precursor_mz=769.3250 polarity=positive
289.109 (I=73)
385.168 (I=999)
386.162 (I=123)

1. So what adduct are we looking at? [2M+H]+
2. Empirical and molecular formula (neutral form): C23H20N4O2
3. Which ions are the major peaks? 289.109 C17H13N4O+
4. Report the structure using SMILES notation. c1cccc(-c2nnc(N3CCN(C(=O)c4ccco4)CC3)c3ccccc23)c1
5. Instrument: Bruker timsTOF Pro 2
6. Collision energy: 60 eV
7. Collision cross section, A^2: 261.0
